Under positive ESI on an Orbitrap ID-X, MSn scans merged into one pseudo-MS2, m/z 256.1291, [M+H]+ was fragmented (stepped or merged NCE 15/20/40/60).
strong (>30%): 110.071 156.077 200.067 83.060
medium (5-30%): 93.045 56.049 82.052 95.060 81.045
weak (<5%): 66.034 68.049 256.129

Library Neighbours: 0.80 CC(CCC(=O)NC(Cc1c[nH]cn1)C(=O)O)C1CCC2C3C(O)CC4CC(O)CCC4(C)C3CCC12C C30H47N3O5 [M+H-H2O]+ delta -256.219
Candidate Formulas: C11H17N3O4 (-0.3 ppm), C11H23ClFNS (-2.2 ppm), C6H18ClN7O2 (+3.0 ppm); 5 CHNOPSFCl formulas within 5 ppm
Formula: C11H17N3O4
Precursor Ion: C11H18N3O4+
Fragments: 200.067 C7H10N3O4+, 156.077 C6H10N3O2+, 110.071 C5H8N3+, 93.045 C5H5N2+, 83.060 C4H7N2+
Groups: carboxylic acid; carbamate; imidazole
Smiles: CC(C)(C)OC(=O)NC(Cc1cnc[nH]1)C(=O)O
Name: Boc-His-OH
